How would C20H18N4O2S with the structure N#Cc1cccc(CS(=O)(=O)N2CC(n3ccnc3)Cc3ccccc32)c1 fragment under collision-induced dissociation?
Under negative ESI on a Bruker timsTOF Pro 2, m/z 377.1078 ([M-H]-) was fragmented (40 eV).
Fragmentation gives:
67.0311: 27 C3H3N2-
102.0353: 90 C7H4N-
115.0422: 17 C8H5N-
116.0501: 100 C8H6N-
131.0376: 5
146.0247: 7
177.9956: 4 C8H4NO2S-
179.0052: 15
245.1072: 3
Ion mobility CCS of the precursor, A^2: 183.5
